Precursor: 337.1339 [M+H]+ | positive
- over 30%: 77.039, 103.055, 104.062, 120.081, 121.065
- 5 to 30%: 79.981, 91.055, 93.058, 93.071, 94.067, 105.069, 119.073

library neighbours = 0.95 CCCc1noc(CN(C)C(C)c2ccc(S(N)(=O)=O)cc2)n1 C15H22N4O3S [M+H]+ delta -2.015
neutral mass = 336.1256
formula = C15H20N4O3S
fragments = 104.062 C8H8+; 103.055 C8H7+; 91.055 C7H7+; 79.981 H2NO2S+; 77.039 C6H5+
diagnostic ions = 91.055 = benzyl/tropylium, 77.039 = phenyl
groups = tertiary amine; sulfonamide; benzene ring
smiles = CC(c1ccc(S(N)(=O)=O)cc1)N(C)Cc1nc(C2CC2)no1
instrument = Bruker timsTOF Pro 2
collision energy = 60 eV
ccs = 184.9
